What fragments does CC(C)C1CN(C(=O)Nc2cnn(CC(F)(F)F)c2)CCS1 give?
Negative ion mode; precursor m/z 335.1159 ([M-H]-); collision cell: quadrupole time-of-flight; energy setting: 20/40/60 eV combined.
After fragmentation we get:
335.1166 = 24% <C13H18F3N4OS->
275.1130 = 50% <C11H14F3N4O->
233.0657 = 39% <C8H8F3N4O->
190.0233 = 23% <C6H3F3N3O->
170.0173 = 15% <C6H2F2N3O->
164.0442 = 25% <C5H5F3N3->
163.0132 = 7%
144.0855 = 100% <C7H14NS->
143.0060 = 5%
123.0001 = 3%
122.0160 = 3% <C5HFN3->
97.0207 = 7%
84.0825 = 16% <C5H10N->
81.0338 = 6%
CCS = 177.9
